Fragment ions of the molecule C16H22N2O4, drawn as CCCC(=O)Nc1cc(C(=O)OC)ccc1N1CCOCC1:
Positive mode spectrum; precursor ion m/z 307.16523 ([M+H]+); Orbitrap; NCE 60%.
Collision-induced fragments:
|m/z|height|label|
|---:|---:|---:|
|43.05403|999|C3H7+|
|41.03839|550|C3H5+|
|71.04872|504|C4H7O+|
|205.09685|390|C11H13N2O2+|
|165.06553|326|C8H9N2O2+|
|237.12324|247|C12H17N2O3+|
|216.08927|236|C12H12N2O2+|
|119.05990|223|C7H7N2+|
|193.09688|220|C10H13N2O2+|
|132.06776|211|C8H8N2+|
|161.07059|208|C9H9N2O+|
|192.08898|162|C10H12N2O2+|
|191.08105|153|C10H11N2O2+|
|190.07324|143|C10H10N2O2+|
|159.05491|140|C9H7N2O+|
|246.09975|128|C13H14N2O3+|
|133.07553|108|C8H9N2+|
|106.06475|105|C7H8N+|
|177.06549|98|C9H9N2O2+|
|131.06017|93|C8H7N2+|
